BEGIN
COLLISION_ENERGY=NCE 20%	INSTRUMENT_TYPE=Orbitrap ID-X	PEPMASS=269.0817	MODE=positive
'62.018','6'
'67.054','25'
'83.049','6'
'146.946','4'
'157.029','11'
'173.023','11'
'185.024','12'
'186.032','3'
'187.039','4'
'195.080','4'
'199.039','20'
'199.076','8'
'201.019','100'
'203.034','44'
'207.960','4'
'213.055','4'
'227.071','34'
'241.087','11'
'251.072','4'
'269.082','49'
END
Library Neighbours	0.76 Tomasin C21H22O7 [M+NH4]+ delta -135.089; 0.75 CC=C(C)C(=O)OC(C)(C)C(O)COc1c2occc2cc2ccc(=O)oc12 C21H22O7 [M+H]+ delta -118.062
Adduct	[M+H-H2O]+
Formula	C16H14O5
Precursor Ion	C16H13O4+
Fragments	227.071 C14H11O3+; 203.034 C11H7O4+; 201.019 C11H5O4+; 199.039 C12H7O3+; 67.054 C5H7+
Class	Coumarins and derivatives / Furanocoumarins
Np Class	Shikimates and Phenylpropanoids / Coumarins / Furocoumarins
Smiles	O=c1ccc2cc3ccoc3c(OCC3OC3(C)C)c2o1
Name	Heraclenin
Main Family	Apiaceae
